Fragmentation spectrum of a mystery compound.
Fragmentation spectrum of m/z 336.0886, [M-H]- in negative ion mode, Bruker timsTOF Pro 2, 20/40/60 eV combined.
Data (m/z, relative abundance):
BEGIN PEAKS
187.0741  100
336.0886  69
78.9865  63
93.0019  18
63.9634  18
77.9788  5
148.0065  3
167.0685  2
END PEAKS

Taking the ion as [M-H]-, the neutral mass is 336.0886 + 1.0073 = 337.0959 Da.
77 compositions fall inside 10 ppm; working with C14H18F3NO3S (-0.2 ppm; RDBE 5).
Product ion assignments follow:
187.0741 C10H10F3-, loss of C4H7NO3S
93.0019 C2H5O2S-, loss of C12H12F3NO
78.9865 CH3O2S-, loss of C13H14F3NO
77.9788 CH2O2S-, loss of C13H15F3NO
63.9634 O2S-, loss of C14H17F3NO
Assign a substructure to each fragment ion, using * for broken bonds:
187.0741 *C(C)(C)c1cccc(C(F)(F)F)c1
93.0019 *CS(C)(=O)=O
78.9865 *S(C)(=O)=O
77.9788 *S(C)(=O)=O
It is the C14H18F3NO3S compound drawn as CC(C)(C(=O)NCCS(C)(=O)=O)c1cccc(C(F)(F)F)c1.
